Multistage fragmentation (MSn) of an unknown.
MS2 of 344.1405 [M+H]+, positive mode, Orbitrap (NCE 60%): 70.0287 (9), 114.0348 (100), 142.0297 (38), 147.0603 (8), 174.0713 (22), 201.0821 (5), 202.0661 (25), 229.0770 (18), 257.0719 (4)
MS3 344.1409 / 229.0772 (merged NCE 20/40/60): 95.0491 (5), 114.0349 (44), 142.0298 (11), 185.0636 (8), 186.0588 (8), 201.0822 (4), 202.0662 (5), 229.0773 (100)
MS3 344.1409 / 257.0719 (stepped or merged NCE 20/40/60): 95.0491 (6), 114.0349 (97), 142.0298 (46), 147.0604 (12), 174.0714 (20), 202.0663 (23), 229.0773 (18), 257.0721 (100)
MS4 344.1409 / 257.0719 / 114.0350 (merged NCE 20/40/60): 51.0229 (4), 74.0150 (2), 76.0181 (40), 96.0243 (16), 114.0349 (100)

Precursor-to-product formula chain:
C18H19FN3O3+, minus C5H9NO2 gives C13H10FN2O+
C18H19FN3O3+, minus C4H9NO gives C14H10FN2O2+
Q: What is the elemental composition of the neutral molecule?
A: C18H18FN3O3
Q: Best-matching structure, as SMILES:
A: Cc1ccc(NC(=O)c2ccc(F)cn2)cc1C(=O)N1CCOCC1
